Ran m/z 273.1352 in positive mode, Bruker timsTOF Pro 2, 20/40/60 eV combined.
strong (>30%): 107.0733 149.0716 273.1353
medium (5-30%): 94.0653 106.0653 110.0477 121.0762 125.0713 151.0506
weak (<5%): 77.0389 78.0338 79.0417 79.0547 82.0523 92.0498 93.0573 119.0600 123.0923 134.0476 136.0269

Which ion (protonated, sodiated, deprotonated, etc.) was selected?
[M+H]+
Which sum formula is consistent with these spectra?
C14H16N4O2
SMILES:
COc1ncccc1NC(=O)NCc1ccncc1C
Substance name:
3-(2-methoxypyridin-3-yl)-1-[(3-methylpyridin-4-yl)methyl]urea
